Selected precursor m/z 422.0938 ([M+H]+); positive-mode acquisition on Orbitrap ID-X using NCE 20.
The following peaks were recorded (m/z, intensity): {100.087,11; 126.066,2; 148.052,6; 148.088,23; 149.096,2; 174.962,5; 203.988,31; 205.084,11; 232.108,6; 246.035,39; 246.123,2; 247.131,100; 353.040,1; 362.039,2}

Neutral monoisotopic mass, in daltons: 421.0863. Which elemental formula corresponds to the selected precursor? C19H21ClN3O4S+. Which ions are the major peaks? 246.035 C10H13ClNO2S+, 232.108 C12H14N3O2+, 205.084 C10H11N3O2+, 203.988 C7H7ClNO2S+, 174.962 C6H4ClO2S+. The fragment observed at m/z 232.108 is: C12H14N3O2+. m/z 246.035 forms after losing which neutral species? C9H8N2O2. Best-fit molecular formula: C19H20ClN3O4S. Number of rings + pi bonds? 11. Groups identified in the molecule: methoxy; sulfonamide; benzene ring; aryl chloride. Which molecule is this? 4-chloro-N-isopropyl-N-{[3-(4-methoxyphenyl)-1,2,4-oxadiazol-5-yl]methyl}benzenesulfonamide. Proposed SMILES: C(C)(C)N(Cc1nc(-c2ccc(OC)cc2)no1)S(=O)(=O)c1ccc(Cl)cc1.
